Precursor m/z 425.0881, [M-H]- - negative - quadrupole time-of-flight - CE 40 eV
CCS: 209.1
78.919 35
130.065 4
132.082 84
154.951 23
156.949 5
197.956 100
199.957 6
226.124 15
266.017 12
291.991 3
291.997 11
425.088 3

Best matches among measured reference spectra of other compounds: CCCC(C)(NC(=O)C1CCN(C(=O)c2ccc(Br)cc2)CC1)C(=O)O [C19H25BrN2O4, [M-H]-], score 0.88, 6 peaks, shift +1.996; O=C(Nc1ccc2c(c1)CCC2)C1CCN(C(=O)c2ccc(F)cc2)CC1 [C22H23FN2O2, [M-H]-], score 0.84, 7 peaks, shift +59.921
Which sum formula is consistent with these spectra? C22H23BrN2O2
The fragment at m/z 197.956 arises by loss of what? C15H17NO
What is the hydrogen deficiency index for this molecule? 12
Structure, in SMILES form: O=C(Nc1ccc2c(c1)CCC2)C1CCN(C(=O)c2ccc(Br)cc2)CC1
